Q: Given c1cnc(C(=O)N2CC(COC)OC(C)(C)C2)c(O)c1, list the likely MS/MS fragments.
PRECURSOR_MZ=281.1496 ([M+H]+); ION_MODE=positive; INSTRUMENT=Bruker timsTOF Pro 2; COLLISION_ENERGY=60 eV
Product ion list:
66.0349 (7), 67.0199 (2), 80.0510 (5), 82.0664 (2), 84.0819 (14), 94.0295 (100), 94.0660 (2), 108.0817 (2), 112.0404 (2), 122.0240 (3), 133.0526 (4)
